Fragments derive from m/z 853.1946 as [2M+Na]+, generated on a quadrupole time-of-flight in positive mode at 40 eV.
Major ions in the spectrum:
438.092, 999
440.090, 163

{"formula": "C20H21N3O3S2", "fragments": "438.092 C20H21N3NaO3S2+"}
